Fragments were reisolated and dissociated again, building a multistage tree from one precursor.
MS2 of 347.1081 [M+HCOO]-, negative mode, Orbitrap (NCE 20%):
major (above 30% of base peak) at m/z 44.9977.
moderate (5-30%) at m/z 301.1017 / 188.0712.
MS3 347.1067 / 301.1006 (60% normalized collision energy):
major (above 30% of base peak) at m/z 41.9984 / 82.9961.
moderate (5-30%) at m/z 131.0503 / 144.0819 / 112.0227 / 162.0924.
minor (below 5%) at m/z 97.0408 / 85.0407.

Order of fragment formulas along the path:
C17H19N2O4S-, minus CH2O2 gives C16H17N2O2S-
{"formula": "C16H18N2O2S", "smiles": "O=C(NCc1cccs1)NCC1(O)CCc2ccccc21"}
